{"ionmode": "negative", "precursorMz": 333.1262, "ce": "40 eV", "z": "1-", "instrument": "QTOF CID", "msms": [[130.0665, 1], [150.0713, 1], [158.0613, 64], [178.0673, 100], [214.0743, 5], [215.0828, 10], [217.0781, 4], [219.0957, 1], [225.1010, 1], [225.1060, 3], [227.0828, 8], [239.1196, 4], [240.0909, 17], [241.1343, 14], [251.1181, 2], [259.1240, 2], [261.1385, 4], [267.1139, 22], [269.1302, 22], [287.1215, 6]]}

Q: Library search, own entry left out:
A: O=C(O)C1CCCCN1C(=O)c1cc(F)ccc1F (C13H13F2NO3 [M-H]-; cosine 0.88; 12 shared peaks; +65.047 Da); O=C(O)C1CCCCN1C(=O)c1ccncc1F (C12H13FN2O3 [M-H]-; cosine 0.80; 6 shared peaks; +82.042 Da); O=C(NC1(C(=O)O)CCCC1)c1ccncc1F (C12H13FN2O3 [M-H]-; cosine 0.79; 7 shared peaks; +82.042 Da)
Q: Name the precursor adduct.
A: [M-H]-
Q: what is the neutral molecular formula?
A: C17H19FN2O4
Q: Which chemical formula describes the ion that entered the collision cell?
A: C17H18FN2O4-
Q: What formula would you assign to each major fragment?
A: 267.1139 C16H15N2O2-, 178.0673 C10H9FNO-, 158.0613 C10H8NO-
Q: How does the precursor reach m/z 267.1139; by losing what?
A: CH3FO2
Q: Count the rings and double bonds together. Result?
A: 9
Q: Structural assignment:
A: O=C(O)C1CCCCN1C(=O)c1cc(N2CCCC2=O)ccc1F
